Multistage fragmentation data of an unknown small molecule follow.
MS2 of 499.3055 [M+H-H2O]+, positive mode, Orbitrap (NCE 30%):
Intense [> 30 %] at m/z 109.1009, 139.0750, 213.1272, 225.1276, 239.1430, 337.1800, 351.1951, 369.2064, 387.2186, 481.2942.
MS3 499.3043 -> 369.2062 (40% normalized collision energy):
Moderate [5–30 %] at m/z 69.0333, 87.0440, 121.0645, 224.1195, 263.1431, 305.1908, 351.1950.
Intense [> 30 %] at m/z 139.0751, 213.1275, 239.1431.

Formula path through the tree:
C30H43O6+ -(C7H14O2)-> C23H29O4+
Question: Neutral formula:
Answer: C30H44O7
Question: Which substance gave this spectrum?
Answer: Ganoderic acid B
Question: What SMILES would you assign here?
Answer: CC12CCC(O)C(C)(C)C1CC(O)C1=C2C(=O)CC2(C)C(C(C)CC(=O)CC(C)C(=O)O)CC(=O)C12C
